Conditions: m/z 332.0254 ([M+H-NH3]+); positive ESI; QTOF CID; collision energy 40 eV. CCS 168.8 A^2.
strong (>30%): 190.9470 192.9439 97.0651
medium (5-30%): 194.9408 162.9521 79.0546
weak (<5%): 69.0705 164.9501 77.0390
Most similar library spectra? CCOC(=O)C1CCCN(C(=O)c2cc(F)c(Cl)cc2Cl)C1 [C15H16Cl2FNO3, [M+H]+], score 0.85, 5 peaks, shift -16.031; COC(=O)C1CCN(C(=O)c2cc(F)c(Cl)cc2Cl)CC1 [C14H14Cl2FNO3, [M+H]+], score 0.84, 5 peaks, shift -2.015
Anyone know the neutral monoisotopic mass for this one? 348.0444
Candidate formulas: C14H15Cl2FN2O3 (+0.9 ppm), C14H11F3O7 (-2.9 ppm), C9H17FN2O7S2 (-4.2 ppm), C7H12Cl2F2N8O2 (+5.3 ppm); 137 CHNOPSFCl formulas within 10 ppm
What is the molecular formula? C14H15Cl2FN2O3
Major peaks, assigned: 190.9470 C7H2Cl2FO+, 162.9521 C6H2Cl2F+, 97.0651 C6H9O+
What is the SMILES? NC(=O)C1(CNC(=O)c2cc(F)c(Cl)cc2Cl)CCOCC1
